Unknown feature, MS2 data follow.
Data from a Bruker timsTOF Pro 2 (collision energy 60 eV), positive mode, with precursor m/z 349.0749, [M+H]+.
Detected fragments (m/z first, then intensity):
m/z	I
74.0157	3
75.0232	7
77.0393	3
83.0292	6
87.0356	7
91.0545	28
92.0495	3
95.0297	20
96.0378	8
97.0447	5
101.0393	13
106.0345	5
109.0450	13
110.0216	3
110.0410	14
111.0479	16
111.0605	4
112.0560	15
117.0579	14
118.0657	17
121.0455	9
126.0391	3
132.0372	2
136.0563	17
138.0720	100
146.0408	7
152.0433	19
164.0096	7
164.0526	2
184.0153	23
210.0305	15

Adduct [M+H]+ -> M = 349.0749 - 1.0073 = 348.0676 Da
formula_candidates=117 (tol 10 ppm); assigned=C13H12F4N4OS; error=+2.4 ppm; rdbe=8
Fragments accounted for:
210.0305 C6H7F3N3S+, loss of C7H6FNO
184.0153 C4H5F3N3S+, loss of C9H8FNO
152.0433 C4H5F3N3+, loss of C9H8FNOS
112.0560 C6H7FN+, loss of C7H6F3N3OS
109.0450 C7H6F+, loss of C6H7F3N4OS; fluorobenzyl
97.0447 C6H6F+, loss of C7H7F3N4OS
75.0232 C6H3+, loss of C7H10F4N4OS
The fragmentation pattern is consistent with CC(Sc1nncn1CC(F)(F)F)C(=O)Nc1cccc(F)c1, formula C13H12F4N4OS.
